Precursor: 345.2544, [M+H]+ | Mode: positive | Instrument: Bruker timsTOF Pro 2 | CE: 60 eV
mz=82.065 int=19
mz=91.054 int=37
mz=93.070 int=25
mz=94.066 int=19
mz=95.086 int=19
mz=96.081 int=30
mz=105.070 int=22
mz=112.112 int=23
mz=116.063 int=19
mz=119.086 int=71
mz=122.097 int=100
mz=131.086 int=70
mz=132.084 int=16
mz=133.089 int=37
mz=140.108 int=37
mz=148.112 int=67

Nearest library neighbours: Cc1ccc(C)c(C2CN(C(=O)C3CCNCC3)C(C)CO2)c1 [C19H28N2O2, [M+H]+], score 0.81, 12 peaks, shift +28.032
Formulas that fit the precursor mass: C21H32N2O2 (+2.2 ppm), C20H37ClO2 (-3.2 ppm), C16H32F4N2O (+5.9 ppm), C18H36N2O2S (-7.6 ppm), C18H33F5 (-9.1 ppm); 15 CHNOPSFCl formulas within 10 ppm
Elemental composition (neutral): C21H32N2O2
Major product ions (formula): 148.112 C10H14N+; 140.108 C8H14NO+; 133.089 C9H11N+; 131.086 C10H11+; 122.097 C8H12N+; 119.086 C9H11+; 96.081 C6H10N+; 91.054 C7H7+
Any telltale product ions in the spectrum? 91.054 = benzyl/tropylium
Functional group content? amide, secondary amine, benzene ring, piperidine, morpholine
Structure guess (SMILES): Cc1ccc(C)c(C2CN(C(=O)CCC3CCNCC3)C(C)CO2)c1
